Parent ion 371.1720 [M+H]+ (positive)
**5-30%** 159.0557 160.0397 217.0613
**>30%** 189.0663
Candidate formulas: C11H24ClFN8O3 (+0.9 ppm), C19H22N4O4 (+1.7 ppm), C21H29Cl2F (+4.6 ppm), C24H22N2O2 (-9.2 ppm); 78 CHNOPSFCl formulas within 10 ppm. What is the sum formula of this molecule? C19H22N4O4. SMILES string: COc1ccc2c(=O)n(CC(=O)N3CCN(C(=O)C4CC4)CC3)cnc2c1. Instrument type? Bruker timsTOF Pro 2. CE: 40 eV. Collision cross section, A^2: 185.9.
